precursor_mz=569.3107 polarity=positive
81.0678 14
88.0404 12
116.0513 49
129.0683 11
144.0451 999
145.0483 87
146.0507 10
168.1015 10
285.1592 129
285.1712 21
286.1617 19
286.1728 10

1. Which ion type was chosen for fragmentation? [2M+H]+
2. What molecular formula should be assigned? C17H20N2O2
3. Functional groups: amide; benzene ring; indole; morpholine
4. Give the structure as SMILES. O=C(c1ccc2cc[nH]c2c1)N1CCOC2CCCCC21
5. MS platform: Bruker timsTOF Pro 2
6. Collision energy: 60 eV
7. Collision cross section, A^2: 236.6
